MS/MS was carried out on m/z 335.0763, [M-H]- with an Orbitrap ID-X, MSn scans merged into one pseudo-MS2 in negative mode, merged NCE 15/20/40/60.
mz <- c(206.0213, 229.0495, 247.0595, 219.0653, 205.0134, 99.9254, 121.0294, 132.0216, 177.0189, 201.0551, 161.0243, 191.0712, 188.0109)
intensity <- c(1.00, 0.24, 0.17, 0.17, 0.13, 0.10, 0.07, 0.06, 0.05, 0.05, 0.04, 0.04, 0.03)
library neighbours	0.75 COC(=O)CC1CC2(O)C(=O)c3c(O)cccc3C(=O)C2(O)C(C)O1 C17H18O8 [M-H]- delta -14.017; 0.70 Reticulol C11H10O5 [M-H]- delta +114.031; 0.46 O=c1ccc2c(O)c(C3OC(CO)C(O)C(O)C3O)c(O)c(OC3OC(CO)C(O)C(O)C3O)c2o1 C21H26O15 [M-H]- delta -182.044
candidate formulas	C10H17FN6O2S2 (-0.8 ppm), C16H16O8 (-2.8 ppm), C12H24Cl2FO3P (+3.5 ppm), C12H18ClFN4O2S (+3.8 ppm), C20H16O3S (+4.6 ppm); 48 CHNOPSFCl formulas within 5 ppm
formula	C16H16O8
fragments	247.0595 C13H11O5-, 229.0495 C13H9O4-, 206.0213 C10H6O5-
name	Nanaomycin F
smiles	CC1OC(CC(=O)O)CC2(O)C(=O)c3cccc(O)c3C(=O)C12O
